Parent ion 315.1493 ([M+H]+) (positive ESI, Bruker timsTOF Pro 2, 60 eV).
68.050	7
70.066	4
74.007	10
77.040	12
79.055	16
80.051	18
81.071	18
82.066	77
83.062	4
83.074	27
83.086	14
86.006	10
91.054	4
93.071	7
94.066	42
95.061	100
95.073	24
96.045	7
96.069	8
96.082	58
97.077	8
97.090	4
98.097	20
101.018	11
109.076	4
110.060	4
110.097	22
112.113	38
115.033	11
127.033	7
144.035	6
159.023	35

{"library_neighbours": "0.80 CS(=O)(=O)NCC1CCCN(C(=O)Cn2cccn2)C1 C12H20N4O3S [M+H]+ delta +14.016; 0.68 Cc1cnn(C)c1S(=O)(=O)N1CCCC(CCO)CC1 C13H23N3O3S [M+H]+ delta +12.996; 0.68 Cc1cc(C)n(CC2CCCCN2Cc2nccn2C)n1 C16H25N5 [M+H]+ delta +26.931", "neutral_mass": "314.1413", "formula": "C13H22N4O3S", "precursor_ion": "C13H23N4O3S+", "fragments": "112.113 C7H14N+; 110.097 C7H12N+; 96.082 C6H10N+; 95.073 C6H9N+; 95.061 C5H7N2+; 94.066 C6H8N+; 83.074 C5H9N+; 82.066 C5H8N+", "rdbe": "5", "name": "2-{1-[(1,2-dimethyl-1H-imidazol-4-yl)sulfonyl]azepan-4-yl}acetamide", "smiles": "Cc1nc(S(=O)(=O)N2CCCC(CC(N)=O)CC2)cn1C"}
